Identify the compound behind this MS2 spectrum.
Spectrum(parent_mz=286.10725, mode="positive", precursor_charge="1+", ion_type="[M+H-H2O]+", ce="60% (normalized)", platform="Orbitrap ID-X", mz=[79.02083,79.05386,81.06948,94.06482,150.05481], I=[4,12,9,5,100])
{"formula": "C16H17NO5", "smiles": "Cc1cc2c(cc1NC(=O)C1CC=CCC1C(=O)O)OCO2", "name": "6-[(6-methyl-1,3-benzodioxol-5-yl)carbamoyl]cyclohex-3-ene-1-carboxylic acid"}
